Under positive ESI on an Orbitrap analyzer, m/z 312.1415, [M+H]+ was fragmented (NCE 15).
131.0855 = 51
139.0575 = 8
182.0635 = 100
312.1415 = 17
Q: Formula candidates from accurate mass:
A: C11H17N7O4 (+0.1 ppm), C19H21NOS (-0.5 ppm), C11H23ClFN5S (-1.4 ppm), C14H21F4NS (+3.7 ppm), C16H22FNO2S (-4.2 ppm); 12 CHNOPSFCl formulas within 5 ppm
Q: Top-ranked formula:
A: C19H21NOS
Q: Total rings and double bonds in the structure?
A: 10
Q: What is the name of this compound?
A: N-(1,2,3,4-tetrahydronaphthalen-1-yl)-4,5,6,7-tetrahydro-1-benzothiophene-3-carboxamide
Q: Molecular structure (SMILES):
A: c1ccc2c(c1)CCCC2NC(=O)c1csc2c1CCCC2
